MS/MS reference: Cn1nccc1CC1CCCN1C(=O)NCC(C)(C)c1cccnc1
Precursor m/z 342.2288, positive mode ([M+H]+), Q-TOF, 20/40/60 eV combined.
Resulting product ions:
  342.2293(100)
  177.1027(49)
  121.0885(17)
  192.1139(16)
  70.0658(15)
  97.0765(15)
  151.1233(8)
  120.0811(7)
  166.1341(5)
  106.0655(5)
  95.0609(3)
  134.0968(3)
  92.0501(3)
  149.1079(2)
